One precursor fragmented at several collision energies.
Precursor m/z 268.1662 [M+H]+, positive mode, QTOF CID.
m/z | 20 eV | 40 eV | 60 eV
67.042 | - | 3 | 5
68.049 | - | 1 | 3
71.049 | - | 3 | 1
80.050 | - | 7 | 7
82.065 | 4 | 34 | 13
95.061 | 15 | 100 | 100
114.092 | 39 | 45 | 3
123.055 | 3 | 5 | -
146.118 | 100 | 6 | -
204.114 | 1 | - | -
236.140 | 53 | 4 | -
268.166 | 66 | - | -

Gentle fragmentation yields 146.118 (C7H16NO2+) as the main ion, while stronger fragmentation makes 95.061 (C5H7N2+) the main ion.
Determine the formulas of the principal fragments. 236.140 C12H18N3O2+; 146.118 C7H16NO2+; 114.092 C6H12NO+; 95.061 C5H7N2+; 82.065 C5H8N+. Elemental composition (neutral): C13H21N3O3. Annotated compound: 1-[(2S,4S)-4-methoxy-2-(methoxymethyl)pyrrolidin-1-yl]-2-(1-methyl-1H-pyrazol-3-yl)ethan-1-one. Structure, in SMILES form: COCC1CC(OC)CN1C(=O)Cc1ccn(C)n1.
